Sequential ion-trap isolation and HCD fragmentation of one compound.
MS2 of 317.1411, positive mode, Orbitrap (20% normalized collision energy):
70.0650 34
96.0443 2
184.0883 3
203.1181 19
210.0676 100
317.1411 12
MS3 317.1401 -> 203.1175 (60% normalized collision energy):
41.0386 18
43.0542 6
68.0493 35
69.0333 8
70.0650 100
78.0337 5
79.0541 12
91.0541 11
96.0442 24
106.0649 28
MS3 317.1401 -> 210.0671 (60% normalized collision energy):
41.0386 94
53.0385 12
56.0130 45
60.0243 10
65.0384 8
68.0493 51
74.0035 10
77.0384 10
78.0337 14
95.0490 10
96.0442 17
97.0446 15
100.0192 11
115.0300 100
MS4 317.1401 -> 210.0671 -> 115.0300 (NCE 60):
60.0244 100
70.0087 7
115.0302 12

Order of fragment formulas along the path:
C16H18FN4O2+ -(C4H3FN2O)-> C12H15N2O+
C16H18FN4O2+ -(C7H9N)-> C9H9FN3O2+ -(C5H5NO)-> C4H4FN2O+
ADDUCT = [M+H]+
FORMULA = C16H17FN4O2
SMILES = n1cc(F)cnc1OC1CCN(C(=O)Nc2ccc(C)cc2)C1
